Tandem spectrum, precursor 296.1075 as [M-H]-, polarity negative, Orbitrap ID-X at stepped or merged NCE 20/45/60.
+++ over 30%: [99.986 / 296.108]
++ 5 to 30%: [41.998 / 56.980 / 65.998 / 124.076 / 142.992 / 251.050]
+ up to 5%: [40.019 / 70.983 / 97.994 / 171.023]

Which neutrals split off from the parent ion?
C2H7N (dimethylamine or ethylamine) to 251.050
Suggest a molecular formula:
C13H19N3O3S
What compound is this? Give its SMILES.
CCNC(=O)CC1CCCCN1C(=O)c1csc(=O)[nH]1
